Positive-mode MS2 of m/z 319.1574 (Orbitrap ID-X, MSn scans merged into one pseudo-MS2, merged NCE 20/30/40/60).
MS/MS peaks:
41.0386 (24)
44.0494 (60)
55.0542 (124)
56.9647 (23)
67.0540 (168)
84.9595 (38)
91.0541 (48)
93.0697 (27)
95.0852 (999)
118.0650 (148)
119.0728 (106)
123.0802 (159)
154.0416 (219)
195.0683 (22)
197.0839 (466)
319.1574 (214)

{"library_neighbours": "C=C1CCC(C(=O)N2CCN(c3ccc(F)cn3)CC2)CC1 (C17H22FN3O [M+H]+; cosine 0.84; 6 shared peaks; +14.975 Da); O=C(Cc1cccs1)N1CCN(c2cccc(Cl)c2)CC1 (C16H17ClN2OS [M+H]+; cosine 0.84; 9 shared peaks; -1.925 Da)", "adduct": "[M+H]+", "candidate_formulas": "C11H22F4N4S (0.0 ppm), C18H23ClN2O (+0.7 ppm), C16H22N4OS (-4.1 ppm), C10H21F3N4O4 (-4.3 ppm), C16H27FOS2 (+4.4 ppm); 18 CHNOPSFCl formulas within 5 ppm", "formula": "C18H23ClN2O", "fragments": "197.0839 C10H14ClN2+; 154.0416 C8H9ClN+; 95.0852 C7H11+", "smiles": "O=C(C1CC2CCC1C2)N1CCN(c2cccc(Cl)c2)CC1"}
